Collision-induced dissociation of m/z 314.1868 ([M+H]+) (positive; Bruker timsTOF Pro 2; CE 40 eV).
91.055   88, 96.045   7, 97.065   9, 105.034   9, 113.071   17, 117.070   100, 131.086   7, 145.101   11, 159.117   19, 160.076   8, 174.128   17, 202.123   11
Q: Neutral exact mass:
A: 313.1790
Q: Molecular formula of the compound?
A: C18H23N3O2
Q: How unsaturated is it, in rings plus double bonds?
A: 9
Q: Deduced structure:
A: Cc1cc(CNC(=O)N2CC(C)(C)CC2c2ccccc2)no1
